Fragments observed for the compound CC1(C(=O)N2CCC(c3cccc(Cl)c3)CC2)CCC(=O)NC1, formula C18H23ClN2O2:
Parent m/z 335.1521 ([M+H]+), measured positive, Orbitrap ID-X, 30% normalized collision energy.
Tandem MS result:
- major (over 30%): 112.0754, 196.0886
- moderate (5 to 30%): 69.0696, 208.0887, 306.1259
- minor (up to 5%): 55.0177, 84.0805, 278.1310, 335.1521
